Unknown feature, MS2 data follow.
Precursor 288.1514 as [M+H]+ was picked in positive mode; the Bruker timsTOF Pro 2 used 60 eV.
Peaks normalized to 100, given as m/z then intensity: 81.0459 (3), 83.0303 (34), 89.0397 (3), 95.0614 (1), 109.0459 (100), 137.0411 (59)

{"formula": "C16H18FN3O", "smiles": "Cc1ccc(F)c(C(=O)N2CCC(c3cn[nH]c3)CC2)c1"}
